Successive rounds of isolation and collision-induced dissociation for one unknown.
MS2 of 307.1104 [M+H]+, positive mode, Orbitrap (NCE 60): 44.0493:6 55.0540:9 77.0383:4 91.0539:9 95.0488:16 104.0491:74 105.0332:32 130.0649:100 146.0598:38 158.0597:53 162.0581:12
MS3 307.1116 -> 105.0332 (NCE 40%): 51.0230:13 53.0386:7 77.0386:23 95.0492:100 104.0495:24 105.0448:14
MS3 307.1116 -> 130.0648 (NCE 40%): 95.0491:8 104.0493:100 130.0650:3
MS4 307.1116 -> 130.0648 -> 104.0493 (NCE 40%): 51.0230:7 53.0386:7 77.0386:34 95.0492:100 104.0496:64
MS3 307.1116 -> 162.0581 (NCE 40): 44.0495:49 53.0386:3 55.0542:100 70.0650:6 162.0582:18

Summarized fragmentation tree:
C15H19N2O3S+ -(C6H11NO3S)-> C9H8N+ -(C2H2)-> C7H6N+
C15H19N2O3S+ -(C9H7NO)-> C6H12NO2S+
{"formula": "C15H18N2O3S", "smiles": "CN(Cc1cnc(-c2ccccc2)o1)C1CCS(=O)(=O)C1"}
